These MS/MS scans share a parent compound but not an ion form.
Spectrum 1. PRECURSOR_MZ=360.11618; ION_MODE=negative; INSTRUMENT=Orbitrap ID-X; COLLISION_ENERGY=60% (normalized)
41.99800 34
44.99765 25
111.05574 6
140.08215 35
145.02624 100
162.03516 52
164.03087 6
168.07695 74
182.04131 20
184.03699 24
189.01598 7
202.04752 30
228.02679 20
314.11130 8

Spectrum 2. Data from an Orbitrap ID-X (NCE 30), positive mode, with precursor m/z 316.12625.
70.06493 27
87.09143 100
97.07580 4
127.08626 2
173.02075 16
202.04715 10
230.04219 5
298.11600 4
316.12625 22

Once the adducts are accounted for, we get 315.1180 from 360.11618 as [M+HCOO]-; 315.1190 from 316.12625 as [M+H]+.
What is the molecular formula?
C14H16F3N3O2
Which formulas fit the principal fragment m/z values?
from the [M+H]+ precursor, 230.04219 C10H7F3NO2+, 202.04715 C9H7F3NO+, 173.02075 C8H4F3O+, 87.09143 C4H11N2+, 70.06493 C4H8N+
Proposed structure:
O=C(CNC(=O)c1cccc(C(F)(F)F)c1)NC1CCNC1
